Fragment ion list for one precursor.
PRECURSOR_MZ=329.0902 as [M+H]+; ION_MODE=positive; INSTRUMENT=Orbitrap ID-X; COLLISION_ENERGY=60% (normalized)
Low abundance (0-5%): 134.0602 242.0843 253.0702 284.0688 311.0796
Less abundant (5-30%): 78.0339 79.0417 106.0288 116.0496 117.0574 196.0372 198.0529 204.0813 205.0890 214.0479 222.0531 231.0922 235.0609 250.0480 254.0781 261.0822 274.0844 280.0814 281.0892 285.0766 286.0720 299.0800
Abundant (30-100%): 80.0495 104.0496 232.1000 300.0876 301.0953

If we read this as [M+H]+, the neutral should be 329.0902 - 1.0073 = 328.0829 Da.
Of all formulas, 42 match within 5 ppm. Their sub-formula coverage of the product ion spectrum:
C13H17FN4OS2 +0.4 ppm, 79%
C18H11F3N2O +1.8 ppm, 100%
C8H9F5N8O +3.0 ppm, 96%
C12H13FN4O6 +3.1 ppm, 80%
We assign C18H11F3N2O, which fits the MS/MS peaks best (+1.8 ppm; RDBE = 13).
Going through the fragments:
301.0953 C17H12F3N2+, loss of carbon monoxide (CO)
300.0876 C17H11F3N2+, loss of CHO
232.1000 C16H12N2+, loss of C2F3O
104.0496 C7H6N+, loss of C11H6F3NO
80.0495 C5H6N+, loss of C13H6F3NO
Fragmentation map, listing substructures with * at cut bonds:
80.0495 *c1ccncc1
The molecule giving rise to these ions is O=C(C=Cc1ccc2ccc(C(F)(F)F)cc2n1)c1ccncc1 (C18H11F3N2O).
